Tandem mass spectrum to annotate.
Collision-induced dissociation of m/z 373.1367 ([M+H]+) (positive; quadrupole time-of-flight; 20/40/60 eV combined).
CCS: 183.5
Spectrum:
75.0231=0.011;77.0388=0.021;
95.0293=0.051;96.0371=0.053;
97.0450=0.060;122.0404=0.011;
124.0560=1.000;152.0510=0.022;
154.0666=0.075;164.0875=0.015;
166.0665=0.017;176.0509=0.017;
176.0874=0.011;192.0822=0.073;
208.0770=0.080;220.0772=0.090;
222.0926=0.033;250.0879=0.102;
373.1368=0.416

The [M+H]+ assignment implies a neutral mass of 373.1367 - 1.0073 = 372.1294 Da.
Of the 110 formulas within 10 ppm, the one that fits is C20H18F2N2O3 (+2.4 ppm, RDBE 12).
Given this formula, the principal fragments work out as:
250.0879 C13H13FNO3+, loss of C7H6FN
220.0772 C12H11FNO2+, loss of C8H8FNO
208.0770 C11H11FNO2+, loss of C9H8FNO
154.0666 C8H9FNO+, loss of C12H10FNO2
124.0560 C7H7FN+, loss of C13H12FNO3
Substructure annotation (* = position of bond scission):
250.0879 *C(=O)CCC(*)C(=O)N1CCOc2cccc(F)c21
220.0772 *C(=O)C1CCC(=O)N(c2cccc(F)c2)C1
154.0666 *N1CCOc2cccc(F)c21
124.0560 *CN(*)c1cccc(F)c1
Formula C20H18F2N2O3 - structure O=C1CCC(C(=O)N2CCOc3cccc(F)c32)CN1c1cccc(F)c1.
